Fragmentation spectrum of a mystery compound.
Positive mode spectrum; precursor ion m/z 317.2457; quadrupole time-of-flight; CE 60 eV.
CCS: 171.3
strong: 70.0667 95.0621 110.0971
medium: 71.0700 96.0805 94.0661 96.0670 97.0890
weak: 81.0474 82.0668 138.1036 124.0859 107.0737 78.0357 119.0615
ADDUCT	[M+H]+
FORMULA	C17H28N6
SMILES	CN(CCn1cccn1)CC1CCCN(C)C1c1ccnn1C
